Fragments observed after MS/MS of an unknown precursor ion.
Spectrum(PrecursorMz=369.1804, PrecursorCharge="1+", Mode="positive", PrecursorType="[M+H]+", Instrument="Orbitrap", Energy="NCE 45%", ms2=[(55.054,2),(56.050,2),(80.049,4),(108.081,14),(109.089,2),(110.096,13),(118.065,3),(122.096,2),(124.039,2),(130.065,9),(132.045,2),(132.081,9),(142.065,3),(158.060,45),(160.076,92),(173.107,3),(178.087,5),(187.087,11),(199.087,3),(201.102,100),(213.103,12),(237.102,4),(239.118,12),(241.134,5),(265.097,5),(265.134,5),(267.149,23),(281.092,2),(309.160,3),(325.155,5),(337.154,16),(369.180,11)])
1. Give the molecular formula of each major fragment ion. 201.102 C12H13N2O+; 160.076 C10H10NO+; 158.060 C10H8NO+
2. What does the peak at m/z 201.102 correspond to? C12H13N2O+
3. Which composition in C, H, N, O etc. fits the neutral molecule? C21H24N2O4
4. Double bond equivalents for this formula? 11
5. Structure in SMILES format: COC(=O)C1=COC(C)C2CN3CCC4(C(=O)Nc5ccccc54)C3CC12
6. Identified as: Uncarine A
